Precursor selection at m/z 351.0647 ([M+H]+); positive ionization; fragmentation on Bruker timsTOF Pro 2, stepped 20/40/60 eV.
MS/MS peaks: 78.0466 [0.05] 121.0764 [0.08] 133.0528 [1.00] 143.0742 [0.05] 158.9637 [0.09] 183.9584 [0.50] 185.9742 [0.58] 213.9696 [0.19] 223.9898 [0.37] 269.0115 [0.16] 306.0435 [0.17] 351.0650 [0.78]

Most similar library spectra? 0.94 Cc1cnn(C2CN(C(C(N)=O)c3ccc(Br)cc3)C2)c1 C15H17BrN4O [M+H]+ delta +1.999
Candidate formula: C17H16Cl2N2O2
Fragment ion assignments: 213.9696 C8H4Cl2N2O+, 183.9584 C7H2Cl2N2+, 158.9637 C6H3Cl2N+, 143.0742 C10H9N+, 78.0466 C6H6+
Connectivity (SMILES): C(=O)(Nc1cc(Cl)cc(Cl)c1)C(=O)NCC(C)c1ccccc1
